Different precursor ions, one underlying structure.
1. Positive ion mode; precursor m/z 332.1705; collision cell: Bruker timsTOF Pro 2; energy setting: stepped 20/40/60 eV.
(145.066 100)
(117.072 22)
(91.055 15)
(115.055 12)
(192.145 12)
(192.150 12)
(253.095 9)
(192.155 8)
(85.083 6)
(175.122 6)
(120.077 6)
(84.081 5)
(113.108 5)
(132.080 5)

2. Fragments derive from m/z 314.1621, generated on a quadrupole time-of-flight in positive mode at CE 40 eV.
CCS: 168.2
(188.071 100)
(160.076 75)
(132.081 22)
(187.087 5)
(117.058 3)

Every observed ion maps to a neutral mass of 331.1632 from 332.1705 as [M+H]+; 331.1654 from 314.1621 as [M+H-H2O]+.
Anyone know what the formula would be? C16H21N5O3. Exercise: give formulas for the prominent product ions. from the [M+H]+ precursor, 192.150 C11H18N3+, 175.122 C11H15N2+, 145.066 C10H9O+, 132.080 C9H10N+, 84.081 C5H10N+. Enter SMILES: CC(=O)NCc1cc(OC2CCN(Cc3noc(C)n3)C2)ccn1.
